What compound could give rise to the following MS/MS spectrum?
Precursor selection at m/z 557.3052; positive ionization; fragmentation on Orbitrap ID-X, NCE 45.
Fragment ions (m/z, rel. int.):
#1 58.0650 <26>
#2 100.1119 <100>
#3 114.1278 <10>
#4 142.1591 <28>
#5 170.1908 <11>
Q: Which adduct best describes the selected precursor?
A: [M+H]+
Q: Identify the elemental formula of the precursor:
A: C31H45N2O5S+
Q: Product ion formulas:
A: 170.1908 C11H24N+; 142.1591 C9H20N+; 100.1119 C6H14N+
Q: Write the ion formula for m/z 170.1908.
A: C11H24N+
Q: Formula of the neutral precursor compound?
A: C31H44N2O5S
Q: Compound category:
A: Organic oxygen compounds > Organooxygen compounds > Carbonyl compounds
Q: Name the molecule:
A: Dronedarone
Q: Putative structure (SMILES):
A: CCCCc1oc2ccc(NS(C)(=O)=O)cc2c1C(=O)c1ccc(OCCCN(CCCC)CCCC)cc1
